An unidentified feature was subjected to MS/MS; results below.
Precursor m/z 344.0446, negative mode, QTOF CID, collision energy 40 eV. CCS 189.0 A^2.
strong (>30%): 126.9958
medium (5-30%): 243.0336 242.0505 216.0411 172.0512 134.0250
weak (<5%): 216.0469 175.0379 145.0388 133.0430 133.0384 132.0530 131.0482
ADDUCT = [M-H]-
FORMULA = C16H12ClN3O4
SMILES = O=C(COc1ccc(Cl)cc1)Nc1cccc(-c2noc(=O)[nH]2)c1
